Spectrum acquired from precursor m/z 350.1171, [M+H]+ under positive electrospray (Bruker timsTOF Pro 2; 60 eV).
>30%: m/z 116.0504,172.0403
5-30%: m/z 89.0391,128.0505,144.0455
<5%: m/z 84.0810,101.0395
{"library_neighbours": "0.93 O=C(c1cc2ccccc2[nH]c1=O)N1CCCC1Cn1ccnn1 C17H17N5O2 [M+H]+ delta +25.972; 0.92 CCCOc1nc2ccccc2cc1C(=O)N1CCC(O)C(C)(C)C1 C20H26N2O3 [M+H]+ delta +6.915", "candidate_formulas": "C16H19N3O4S (+0.6 ppm), C11H26Cl2N3O3P (+2.7 ppm), C21H16FNO3 (-4.6 ppm); 83 CHNOPSFCl formulas within 10 ppm", "formula": "C16H19N3O4S", "smiles": "CS(=O)(=O)NC1CCCN(C(=O)c2cc3ccccc3[nH]c2=O)C1"}
